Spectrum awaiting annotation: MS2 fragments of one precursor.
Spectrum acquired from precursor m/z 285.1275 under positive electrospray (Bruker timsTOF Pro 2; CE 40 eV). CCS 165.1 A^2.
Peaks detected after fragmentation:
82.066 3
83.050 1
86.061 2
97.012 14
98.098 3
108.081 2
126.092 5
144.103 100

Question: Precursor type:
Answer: [M+H]+
Question: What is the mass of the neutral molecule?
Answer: 284.1195
Question: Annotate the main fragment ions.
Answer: 144.103 C7H14NO2+; 126.092 C7H12NO+; 98.098 C6H12N+; 97.012 C5H5S+
Question: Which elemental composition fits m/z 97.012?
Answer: C5H5S+
Question: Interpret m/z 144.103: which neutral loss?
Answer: C6H7NOS
Question: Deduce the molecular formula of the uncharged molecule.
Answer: C13H20N2O3S
Question: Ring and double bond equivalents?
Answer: 5
Question: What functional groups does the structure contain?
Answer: amide, alcohol, tertiary amine, pyrrolidine, thiophene
Question: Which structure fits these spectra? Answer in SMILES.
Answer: CC(C(=O)NCc1cccs1)N1CC(O)CC1CO
